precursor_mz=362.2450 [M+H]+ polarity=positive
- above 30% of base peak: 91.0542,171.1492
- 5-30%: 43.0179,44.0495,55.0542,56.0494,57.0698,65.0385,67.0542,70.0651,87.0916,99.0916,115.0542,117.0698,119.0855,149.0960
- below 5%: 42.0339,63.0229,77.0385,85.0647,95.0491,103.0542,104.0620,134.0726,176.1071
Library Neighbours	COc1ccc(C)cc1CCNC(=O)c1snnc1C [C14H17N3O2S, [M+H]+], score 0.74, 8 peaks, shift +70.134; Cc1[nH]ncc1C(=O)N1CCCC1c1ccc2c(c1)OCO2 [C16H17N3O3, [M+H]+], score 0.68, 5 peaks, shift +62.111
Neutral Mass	361.2365
Candidate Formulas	C18H36NO4P (-1.3 ppm), C20H31N3O3 (+3.3 ppm), C18H33F2N3S (+3.9 ppm); 9 CHNOPSFCl formulas within 5 ppm
Formula	C20H31N3O3
Fragments	171.1492 C9H19N2O+; 117.0698 C9H9+; 91.0542 C7H7+
Diagnostic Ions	91.0542 = benzyl/tropylium, 57.0698 = butyl cation
Groups	methoxy; tertiary amine; urea; benzene ring; piperazine
Smiles	COc1ccc(C)cc1C(C)NC(=O)N1CCN(C2CCOCC2)CC1
Instrument	Orbitrap ID-X, MSn scans merged into one pseudo-MS2
Collision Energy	merged NCE 15/20/30/40/60
